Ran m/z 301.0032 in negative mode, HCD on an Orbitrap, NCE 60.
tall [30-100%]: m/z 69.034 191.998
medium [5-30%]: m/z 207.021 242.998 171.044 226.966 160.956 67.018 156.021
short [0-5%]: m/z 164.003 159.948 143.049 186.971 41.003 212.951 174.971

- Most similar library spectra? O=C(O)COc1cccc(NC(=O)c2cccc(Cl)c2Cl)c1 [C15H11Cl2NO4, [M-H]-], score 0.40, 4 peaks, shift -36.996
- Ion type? [M-H]-
- what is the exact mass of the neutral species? 302.0113
- Elemental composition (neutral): C13H12Cl2O4
- Which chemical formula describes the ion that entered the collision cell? C13H11Cl2O4-
- Determine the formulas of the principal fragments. 207.021 C11H8ClO2-; 191.998 C10H5ClO2-; 69.034 C4H5O-
- Is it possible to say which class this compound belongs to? Benzene and substituted derivatives / Phenoxyacetic acid derivatives
- Functional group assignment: carboxylic acid; ketone; benzene ring; aryl chloride
- Common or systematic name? Ethacrynic acid
- Please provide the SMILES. C=C(CC)C(=O)c1ccc(OCC(=O)O)c(Cl)c1Cl
